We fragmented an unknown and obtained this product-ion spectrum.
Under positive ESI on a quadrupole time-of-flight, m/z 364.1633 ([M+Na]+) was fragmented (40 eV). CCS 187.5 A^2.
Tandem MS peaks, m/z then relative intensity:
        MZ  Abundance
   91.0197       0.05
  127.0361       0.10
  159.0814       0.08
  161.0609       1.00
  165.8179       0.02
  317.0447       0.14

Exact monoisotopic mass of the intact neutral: 341.1739. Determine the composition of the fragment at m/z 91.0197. C6H3O+. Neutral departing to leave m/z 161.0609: C9H14N3NaO. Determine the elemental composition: C19H23N3O3. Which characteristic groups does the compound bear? amide, methoxy, benzene ring, pyrazole. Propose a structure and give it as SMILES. COc1ccc2c(c1)OCCN(C(=O)c1ccnn1C1CCCC1)C2.
